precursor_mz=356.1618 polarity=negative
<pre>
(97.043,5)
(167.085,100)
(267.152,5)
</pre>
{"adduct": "[M+HCOO]-", "candidate_formulas": "C18H21N3O2 (+0.7 ppm), C12H27Cl2N5 (-2.4 ppm), C11H26FN5S2 (+7.2 ppm), C13H27FNO4P (-8.3 ppm), C11H26N3O5P (+8.3 ppm); 26 CHNOPSFCl formulas within 10 ppm", "formula": "C18H21N3O2", "precursor_ion": "C19H22N3O4-", "groups": "amide, urea, benzene ring", "smiles": "Cc1cccc(-c2cccc(CNC(=O)C(C)NC(N)=O)c2)c1", "instrument": "Bruker timsTOF Pro 2", "collision_energy": "60 eV", "ccs": "188.6"}
